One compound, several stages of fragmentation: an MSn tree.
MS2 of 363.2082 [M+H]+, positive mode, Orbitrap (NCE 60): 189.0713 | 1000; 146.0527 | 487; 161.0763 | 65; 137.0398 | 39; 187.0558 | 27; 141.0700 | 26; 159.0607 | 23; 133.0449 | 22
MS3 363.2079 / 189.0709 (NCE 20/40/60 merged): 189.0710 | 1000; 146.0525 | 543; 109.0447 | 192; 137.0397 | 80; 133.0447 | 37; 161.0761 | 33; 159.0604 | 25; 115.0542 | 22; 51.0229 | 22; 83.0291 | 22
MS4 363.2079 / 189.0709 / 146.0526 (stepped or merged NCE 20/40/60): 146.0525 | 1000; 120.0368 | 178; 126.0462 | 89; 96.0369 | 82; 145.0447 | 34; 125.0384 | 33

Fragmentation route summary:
C20H28FN2O3+, minus C8H18N2O2 gives C12H10FO+, minus C2H3O gives C10H7F+
FORMULA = C20H27FN2O3
SMILES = Cc1cc(F)ccc1-c1ccc(CNCC(C)(O)CN2CCOCC2)o1
